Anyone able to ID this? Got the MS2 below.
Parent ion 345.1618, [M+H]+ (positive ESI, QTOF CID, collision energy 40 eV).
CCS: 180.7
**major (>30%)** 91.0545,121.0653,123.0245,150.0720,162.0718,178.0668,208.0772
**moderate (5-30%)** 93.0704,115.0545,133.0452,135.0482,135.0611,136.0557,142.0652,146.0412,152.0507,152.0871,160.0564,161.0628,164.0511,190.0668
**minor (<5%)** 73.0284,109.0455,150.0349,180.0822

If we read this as [M+H]+, the neutral should be 345.1618 - 1.0073 = 344.1545 Da.
Q: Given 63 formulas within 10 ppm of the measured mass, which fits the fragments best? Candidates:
C12H21FN8OS +0.6 ppm, 98%
C19H21FN2O3 +2.6 ppm, 99%
C19H24N2O2S -3.9 ppm, 86%
C14H22ClFN6O +5.1 ppm, 90%
C13H22FN6O2P +5.6 ppm, 99%
Candidate C19H21FN2O3 preferred (+2.6 ppm, RDBE 10); candidates such as C13H22FN6O2P achieve the same coverage only with more heteroatom kinds.
Peak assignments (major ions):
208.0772 C11H11FNO2+, loss of C8H11NO
178.0668 C10H9FNO+, loss of C9H13NO2
162.0718 C10H9FN+, loss of C9H13NO3
150.0720 C9H9FN+, loss of C10H13NO3
123.0245 C7H4FO+, loss of C12H18N2O2
121.0653 C8H9O+, loss of C11H13FN2O2
91.0545 C7H7+, loss of C12H15FN2O3; benzyl/tropylium
Possible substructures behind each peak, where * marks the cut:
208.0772 *C(=O)c1cc(F)ccc1N1CCOCC1
178.0668 *c1cc(F)ccc1N1CCOCC1
123.0245 *C(=O)c1cc(F)ccc1*
121.0653 *Cc1ccccc1OC
The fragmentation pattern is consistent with COc1ccccc1CNC(=O)c1cc(F)ccc1N1CCOCC1, formula C19H21FN2O3.
